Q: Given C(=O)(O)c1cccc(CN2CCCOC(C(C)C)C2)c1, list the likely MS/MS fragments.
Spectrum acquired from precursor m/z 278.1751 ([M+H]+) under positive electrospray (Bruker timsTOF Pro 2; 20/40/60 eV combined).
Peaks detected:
77.0398:12,79.0554:5,89.0396:4,107.0501:9
135.0451:89,178.0871:13,222.1133:11,278.1758:100
Collision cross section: 168.1
